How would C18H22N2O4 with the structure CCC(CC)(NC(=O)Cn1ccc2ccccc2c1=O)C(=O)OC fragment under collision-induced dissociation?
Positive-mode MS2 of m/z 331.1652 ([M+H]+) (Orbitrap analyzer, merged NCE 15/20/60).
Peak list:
m/z:128.0495; relInt:8; id:C9H6N+ / m/z:146.0600; relInt:51; id:C9H8NO+ / m/z:158.0600; relInt:50; id:C10H8NO+ / m/z:186.0551; relInt:100; id:C11H8NO2+
